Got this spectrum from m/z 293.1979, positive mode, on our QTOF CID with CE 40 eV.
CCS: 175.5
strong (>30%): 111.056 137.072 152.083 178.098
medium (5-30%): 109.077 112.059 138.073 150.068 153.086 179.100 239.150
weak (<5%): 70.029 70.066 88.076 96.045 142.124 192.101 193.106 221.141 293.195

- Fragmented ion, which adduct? [M+H]+
- So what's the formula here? C15H24N4O2
- Candidate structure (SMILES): COc1cc(N2CCN(CCOC3CCC3)CC2)ncn1
- Putative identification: 4-[4-(2-cyclobutoxyethyl)piperazin-1-yl]-6-methoxypyrimidine
